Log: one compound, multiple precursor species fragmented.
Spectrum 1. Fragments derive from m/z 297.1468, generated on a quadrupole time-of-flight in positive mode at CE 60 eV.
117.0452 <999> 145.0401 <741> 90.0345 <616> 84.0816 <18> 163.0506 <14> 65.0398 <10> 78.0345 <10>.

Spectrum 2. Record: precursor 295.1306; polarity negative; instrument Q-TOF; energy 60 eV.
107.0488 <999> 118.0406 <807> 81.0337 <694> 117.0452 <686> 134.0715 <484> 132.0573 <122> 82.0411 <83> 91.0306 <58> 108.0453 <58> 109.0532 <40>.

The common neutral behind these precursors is 296.1395 from 297.1468 as [M+H]+, 296.1379 from 295.1306 as [M-H]-.
{"formula": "C15H16N6O", "fragments": "from the [M-H]- precursor, 134.0715 C7H8N3-; 132.0573 C7H6N3-; 118.0406 C6H4N3-; 117.0452 C7H5N2-; 81.0337 C5H5O-", "smiles": "n1c[nH]nc1C1CCCCN1C(=O)c1cn2ccccc2n1"}
